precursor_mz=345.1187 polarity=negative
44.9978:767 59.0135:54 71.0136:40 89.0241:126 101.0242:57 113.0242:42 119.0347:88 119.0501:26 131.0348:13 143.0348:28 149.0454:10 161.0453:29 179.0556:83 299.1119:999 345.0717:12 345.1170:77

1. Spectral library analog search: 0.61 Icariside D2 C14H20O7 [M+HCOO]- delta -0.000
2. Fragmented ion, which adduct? [M+HCOO]-
3. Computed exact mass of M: 300.1209
4. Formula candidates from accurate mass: C14H20O7 (-1.4 ppm), C10H16F4N4O2 (-1.5 ppm), C10H17ClN8O (-3.0 ppm), C11H20F3N2O2P (-3.2 ppm), C11H20N6S2 (+4.7 ppm); 19 CHNOPSFCl formulas within 5 ppm
5. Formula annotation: C14H20O7
6. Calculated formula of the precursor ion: C15H21O9-
7. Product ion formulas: 299.1119 C14H19O7-; 179.0556 C6H11O6-; 119.0347 C4H7O4-; 113.0242 C5H5O3-; 101.0242 C4H5O3-; 89.0241 C3H5O3-; 59.0135 C2H3O2-; 44.9978 CHO2-
8. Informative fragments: 113.0242 = hexuronic-acid or hexose ring fragment; 59.0135 = acetate or sugar cross-ring ion
9. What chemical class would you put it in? Carbohydrates and carbohydrate conjugates
10. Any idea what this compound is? Salidroside
11. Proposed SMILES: OCC1OC(OCCc2ccc(O)cc2)C(O)C(O)C1O
12. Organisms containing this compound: Rhodiola rosea, Rhodiola sachalinensis, Rhodiola quadrifida, among others
13. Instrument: Orbitrap ID-X
14. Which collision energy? NCE 15
